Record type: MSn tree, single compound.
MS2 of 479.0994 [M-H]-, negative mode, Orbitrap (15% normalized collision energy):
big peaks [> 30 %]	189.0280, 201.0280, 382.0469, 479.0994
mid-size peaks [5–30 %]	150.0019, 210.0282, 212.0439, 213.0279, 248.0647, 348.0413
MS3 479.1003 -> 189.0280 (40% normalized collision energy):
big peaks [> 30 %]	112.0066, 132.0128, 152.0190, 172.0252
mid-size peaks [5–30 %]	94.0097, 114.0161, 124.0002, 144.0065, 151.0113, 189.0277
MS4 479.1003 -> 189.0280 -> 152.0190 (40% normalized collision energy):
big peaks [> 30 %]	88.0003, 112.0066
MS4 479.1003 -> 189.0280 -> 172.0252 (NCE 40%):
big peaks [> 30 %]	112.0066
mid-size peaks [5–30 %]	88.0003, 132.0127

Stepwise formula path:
C21H18F3N4O4S- -(C14H14N2O3S)-> C7H4F3N2O- -(FH2O)-> C7H2F2N2-
C21H18F3N4O4S- -(C14H14N2O3S)-> C7H4F3N2O- -(HO)-> C7H3F3N2-
Suggest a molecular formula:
C21H19F3N4O4S
Connectivity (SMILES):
Cc1cc(CSc2ccccc2C(=O)NCCNc2ccc(C(F)(F)F)cc2[N+](=O)[O-])on1
